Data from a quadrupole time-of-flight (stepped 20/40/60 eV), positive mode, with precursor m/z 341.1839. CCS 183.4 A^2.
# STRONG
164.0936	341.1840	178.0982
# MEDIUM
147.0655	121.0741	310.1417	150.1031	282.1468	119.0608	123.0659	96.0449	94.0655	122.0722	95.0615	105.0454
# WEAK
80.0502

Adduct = [M+H]+
Formula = C16H20N8O
Smiles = Cc1nc(NC2CC(=O)N(C)C2c2ccnn2C)c2cnn(C)c2n1
